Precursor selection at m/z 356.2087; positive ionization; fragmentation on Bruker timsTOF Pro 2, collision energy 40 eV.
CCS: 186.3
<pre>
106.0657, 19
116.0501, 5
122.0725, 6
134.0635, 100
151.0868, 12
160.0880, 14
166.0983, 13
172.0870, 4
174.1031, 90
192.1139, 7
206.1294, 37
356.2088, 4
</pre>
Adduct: [M+H]+
Neutral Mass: 355.2008
Formula: C19H25N5O2
Smiles: CCc1cnccc1C(=O)NCC1CC(OC)CN1c1cc(C)ncn1
Name: 3-ethyl-N-{[(2S,4S)-4-methoxy-1-(6-methylpyrimidin-4-yl)pyrrolidin-2-yl]methyl}pyridine-4-carboxamide
